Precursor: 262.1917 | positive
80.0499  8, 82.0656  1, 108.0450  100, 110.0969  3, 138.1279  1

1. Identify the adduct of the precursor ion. [M+H]+
2. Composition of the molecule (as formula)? C15H23N3O
3. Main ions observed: 108.0450 C6H6NO+, 80.0499 C5H6N+
4. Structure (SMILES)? CN(C)C1CC(NC(=O)c2cccn2C)C12CCC2
5. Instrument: Bruker timsTOF Pro 2
6. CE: 40 eV
7. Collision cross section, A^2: 162.7
